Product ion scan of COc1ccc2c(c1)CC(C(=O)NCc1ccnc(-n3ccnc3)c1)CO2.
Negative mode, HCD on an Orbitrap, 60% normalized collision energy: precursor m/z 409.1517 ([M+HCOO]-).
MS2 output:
(44.998,77) (67.030,70) (121.029,59) (134.037,75) (144.056,181) (147.044,25) (148.052,999) (159.032,102) (160.040,26) (161.024,35) (162.032,315) (175.039,25) (176.047,23) (177.055,34) (225.077,177) (317.104,24)
